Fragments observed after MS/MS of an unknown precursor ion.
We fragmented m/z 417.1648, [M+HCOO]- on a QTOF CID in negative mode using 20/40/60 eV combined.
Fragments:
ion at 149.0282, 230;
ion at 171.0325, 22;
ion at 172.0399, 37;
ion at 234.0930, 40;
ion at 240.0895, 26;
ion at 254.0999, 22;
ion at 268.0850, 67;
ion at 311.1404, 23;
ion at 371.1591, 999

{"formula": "C18H23F3N2O3", "smiles": "CC(C)Oc1ccc(CNC(=O)CC2CCCC(=O)N2)c(C(F)(F)F)c1", "name": "2-(6-oxopiperidin-2-yl)-N-{[4-(propan-2-yloxy)-2-(trifluoromethyl)phenyl]methyl}acetamide"}
